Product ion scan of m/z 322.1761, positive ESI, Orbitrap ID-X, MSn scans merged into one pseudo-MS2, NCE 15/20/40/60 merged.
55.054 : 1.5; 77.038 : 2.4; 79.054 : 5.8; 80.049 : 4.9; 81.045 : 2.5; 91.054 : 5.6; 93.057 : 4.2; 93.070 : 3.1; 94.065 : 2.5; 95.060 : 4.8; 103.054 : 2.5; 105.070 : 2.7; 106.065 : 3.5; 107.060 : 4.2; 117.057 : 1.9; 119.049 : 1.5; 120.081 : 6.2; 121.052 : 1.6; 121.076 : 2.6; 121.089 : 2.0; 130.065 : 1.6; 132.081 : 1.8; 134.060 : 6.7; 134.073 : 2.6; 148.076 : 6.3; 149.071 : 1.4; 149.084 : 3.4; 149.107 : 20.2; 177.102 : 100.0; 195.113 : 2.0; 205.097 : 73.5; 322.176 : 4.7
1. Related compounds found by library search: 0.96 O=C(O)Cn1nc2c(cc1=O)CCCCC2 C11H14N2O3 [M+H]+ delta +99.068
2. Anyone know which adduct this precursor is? [M+H]+
3. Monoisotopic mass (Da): 321.1689
4. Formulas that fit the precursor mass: C16H23N3O4 (-0.1 ppm), C9H23N9O2S (-2.2 ppm), C11H24ClN7O2 (+2.6 ppm); 12 CHNOPSFCl formulas within 5 ppm
5. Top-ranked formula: C16H23N3O4
6. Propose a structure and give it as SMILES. CC(C)C(NC(=O)Cn1nc2c(cc1=O)CCCCC2)C(=O)O
7. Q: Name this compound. 3-Methyl-2-(2-(3-oxo-2H,3H,5H,6H,7H,8H,9H-cyclohepta(C)pyridazin-2-YL)acetamido)butanoic acid
